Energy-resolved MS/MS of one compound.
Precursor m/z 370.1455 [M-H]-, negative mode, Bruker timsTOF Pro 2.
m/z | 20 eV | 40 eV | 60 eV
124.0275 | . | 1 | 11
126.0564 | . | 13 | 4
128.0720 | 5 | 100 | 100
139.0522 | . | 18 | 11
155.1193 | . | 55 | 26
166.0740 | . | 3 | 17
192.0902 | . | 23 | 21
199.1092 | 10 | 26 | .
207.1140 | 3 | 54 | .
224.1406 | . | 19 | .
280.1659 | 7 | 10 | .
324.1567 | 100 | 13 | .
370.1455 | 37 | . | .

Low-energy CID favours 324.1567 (C15H22N3O5-), whereas high-energy CID favours 128.0720 (C6H10NO2-).
1. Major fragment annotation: 324.1567 C15H22N3O5-; 224.1406 C11H18N3O2-; 207.1140 C11H15N2O2-; 199.1092 C9H15N2O3-; 192.0902 C10H12N2O2-; 155.1193 C8H15N2O-; 139.0522 C6H7N2O2-; 128.0720 C6H10NO2-
2. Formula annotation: C16H25N3O5S
3. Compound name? 1-{2-[N-methyl-1-(3-propanoyl-1,3-thiazolidin-4-yl)formamido]acetyl}piperidine-3-carboxylic acid
4. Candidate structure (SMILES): CCC(=O)N1CSCC1C(=O)N(C)CC(=O)N1CCCC(C(=O)O)C1
